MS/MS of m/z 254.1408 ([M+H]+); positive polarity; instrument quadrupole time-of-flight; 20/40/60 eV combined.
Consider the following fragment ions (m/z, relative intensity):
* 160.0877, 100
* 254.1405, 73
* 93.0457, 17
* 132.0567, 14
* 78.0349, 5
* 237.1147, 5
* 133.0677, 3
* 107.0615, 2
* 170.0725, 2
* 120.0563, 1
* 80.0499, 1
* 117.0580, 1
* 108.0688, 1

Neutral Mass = 253.1327
Precursor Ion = C14H16N5+
Fragments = 237.1147 C14H13N4+; 160.0877 C9H10N3+; 132.0567 C7H6N3+; 93.0457 C5H5N2+; 78.0349 C5H4N+
Neutral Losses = H3N (ammonia) to 237.1147
Formula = C14H15N5
Rdbe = 10
Groups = aniline nitrogen; pyridine
Smiles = c1(CCCNc2ccccn2)nnc2ccccn12
Name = N-(3-{[1,2,4]triazolo[4,3-a]pyridin-3-yl}propyl)pyridin-2-amine
